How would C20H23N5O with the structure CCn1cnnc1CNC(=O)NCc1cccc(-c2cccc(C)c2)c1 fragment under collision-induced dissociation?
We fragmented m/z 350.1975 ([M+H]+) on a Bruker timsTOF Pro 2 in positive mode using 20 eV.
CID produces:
mz_values = np.array([350.198, 181.102, 153.078, 127.098, 110.072, 98.071])
intensity_values = np.array([25, 4, 37, 100, 5, 6])
